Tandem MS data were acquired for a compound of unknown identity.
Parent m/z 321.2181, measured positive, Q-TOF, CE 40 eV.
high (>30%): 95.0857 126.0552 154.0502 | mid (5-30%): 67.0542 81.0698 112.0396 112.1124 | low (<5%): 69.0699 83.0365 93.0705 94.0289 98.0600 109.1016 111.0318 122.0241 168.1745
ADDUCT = [M+H]+
NEUTRAL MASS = 320.2100
PRECURSOR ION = C18H29N2O3+
FRAGMENTS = 154.0502 C7H8NO3+, 126.0552 C6H8NO2+, 112.1124 C7H14N+, 112.0396 C5H6NO2+, 95.0857 C7H11+
FORMULA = C18H28N2O3
RDBE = 6
GROUPS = amide, methoxy
SMILES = C(C)(C)C1N(C(=O)CCc2cc(OC)no2)CC12CCCCC2
